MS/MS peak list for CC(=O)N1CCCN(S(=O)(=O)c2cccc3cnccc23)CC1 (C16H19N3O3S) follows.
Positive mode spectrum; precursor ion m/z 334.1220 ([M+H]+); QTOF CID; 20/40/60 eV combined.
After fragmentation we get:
99.0924 / 13; 128.0499 / 11; 129.0579 / 23; 130.0654 / 7; 146.0606 / 8; 192.0122 / 2
194.0279 / 6; 235.0548 / 3; 264.0806 / 2; 292.1121 / 54; 334.1228 / 100
